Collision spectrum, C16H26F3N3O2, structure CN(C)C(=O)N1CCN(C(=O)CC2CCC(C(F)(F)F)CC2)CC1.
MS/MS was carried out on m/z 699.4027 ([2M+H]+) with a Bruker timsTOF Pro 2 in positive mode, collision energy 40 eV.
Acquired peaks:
-----
113.0714 | 15 "C5H9N2O+"
158.1300 | 100 "C7H16N3O+"
159.1275 | 11
160.1371 | 3
-----
